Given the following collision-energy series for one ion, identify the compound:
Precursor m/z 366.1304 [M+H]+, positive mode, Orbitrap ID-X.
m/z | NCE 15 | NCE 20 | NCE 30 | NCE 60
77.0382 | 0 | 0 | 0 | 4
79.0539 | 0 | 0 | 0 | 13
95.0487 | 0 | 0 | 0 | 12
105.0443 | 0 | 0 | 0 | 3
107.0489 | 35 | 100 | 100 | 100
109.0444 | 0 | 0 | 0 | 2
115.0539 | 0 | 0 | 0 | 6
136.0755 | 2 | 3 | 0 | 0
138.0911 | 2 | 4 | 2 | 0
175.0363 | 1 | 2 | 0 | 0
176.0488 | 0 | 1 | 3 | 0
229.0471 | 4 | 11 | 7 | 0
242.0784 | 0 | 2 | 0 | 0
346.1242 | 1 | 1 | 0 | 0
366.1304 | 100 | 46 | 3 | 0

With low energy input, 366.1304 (C19H19F3NO3+) is the prominent product ion; with high energy input, 107.0489 (C7H7O+) is.
{"formula": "C19H18F3NO3", "smiles": "CN(Cc1cccc(O)c1)C(=O)C1CC1c1ccccc1OC(F)(F)F"}
